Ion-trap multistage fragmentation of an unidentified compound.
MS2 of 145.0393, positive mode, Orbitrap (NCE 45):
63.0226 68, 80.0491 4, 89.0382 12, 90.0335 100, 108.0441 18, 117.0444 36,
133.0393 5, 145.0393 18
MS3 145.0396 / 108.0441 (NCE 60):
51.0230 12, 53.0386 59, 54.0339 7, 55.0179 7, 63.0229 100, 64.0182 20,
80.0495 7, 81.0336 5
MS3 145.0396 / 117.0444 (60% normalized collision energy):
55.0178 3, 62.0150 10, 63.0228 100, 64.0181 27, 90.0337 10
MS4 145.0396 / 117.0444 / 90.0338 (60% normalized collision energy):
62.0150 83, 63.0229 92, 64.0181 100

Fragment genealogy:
C8H5N2O+, minus CO gives C7H5N2+, minus CHN gives C6H4N+
1. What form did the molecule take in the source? [M+H-H2O]+
2. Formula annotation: C8H6N2O2
3. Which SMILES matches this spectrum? O=C(O)c1ccc2cccnn12
